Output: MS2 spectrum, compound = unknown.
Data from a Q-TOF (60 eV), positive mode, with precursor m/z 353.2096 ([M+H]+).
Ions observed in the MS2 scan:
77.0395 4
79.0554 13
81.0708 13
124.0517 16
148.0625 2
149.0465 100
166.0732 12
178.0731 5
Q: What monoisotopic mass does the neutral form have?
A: 352.2012
Q: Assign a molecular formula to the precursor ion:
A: C19H25N6O+
Q: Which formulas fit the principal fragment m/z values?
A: 178.0731 C7H8N5O+, 166.0732 C6H8N5O+, 149.0465 C6H5N4O+, 81.0708 C6H9+, 79.0554 C6H7+
Q: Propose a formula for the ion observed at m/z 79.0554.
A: C6H7+
Q: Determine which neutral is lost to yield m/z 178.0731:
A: C12H17N
Q: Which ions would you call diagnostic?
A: 77.0395 = phenyl
Q: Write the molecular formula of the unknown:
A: C19H24N6O
Q: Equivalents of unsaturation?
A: 11
Q: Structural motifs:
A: aniline nitrogen, benzene ring, pyrazole, pyrimidine
Q: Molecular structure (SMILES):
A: Cc1ccccc1NC1(CNc2nc3c(cnn3C)c(=O)[nH]2)CCCC1
